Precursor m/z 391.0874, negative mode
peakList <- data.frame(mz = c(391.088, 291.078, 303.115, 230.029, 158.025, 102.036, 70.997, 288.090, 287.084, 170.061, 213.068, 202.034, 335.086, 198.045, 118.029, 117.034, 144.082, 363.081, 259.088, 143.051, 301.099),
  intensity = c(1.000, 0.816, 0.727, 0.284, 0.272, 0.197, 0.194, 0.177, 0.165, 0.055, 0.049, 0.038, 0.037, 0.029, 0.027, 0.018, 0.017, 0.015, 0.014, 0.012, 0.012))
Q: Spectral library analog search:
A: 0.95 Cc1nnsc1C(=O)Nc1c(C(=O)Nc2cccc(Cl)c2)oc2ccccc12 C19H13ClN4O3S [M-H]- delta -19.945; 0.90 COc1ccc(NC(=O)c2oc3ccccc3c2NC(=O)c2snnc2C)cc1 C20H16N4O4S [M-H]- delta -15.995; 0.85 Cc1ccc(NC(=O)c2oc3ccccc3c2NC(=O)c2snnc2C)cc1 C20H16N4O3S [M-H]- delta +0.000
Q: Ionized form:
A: [M-H]-
Q: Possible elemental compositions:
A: C20H16N4O3S (+0.9 ppm), C16H15F2N6O2P (-3.9 ppm), C14H18F2N4O5S (-4.9 ppm); 184 CHNOPSFCl formulas within 10 ppm
Q: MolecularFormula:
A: C20H16N4O3S
Q: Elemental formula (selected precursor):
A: C20H15N4O3S-
Q: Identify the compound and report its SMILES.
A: Cc1cccc(NC(=O)c2oc3ccccc3c2NC(=O)c2snnc2C)c1
Q: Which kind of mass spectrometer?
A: Bruker timsTOF Pro 2
Q: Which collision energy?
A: stepped 20/40/60 eV
Q: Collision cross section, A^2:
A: 192.9
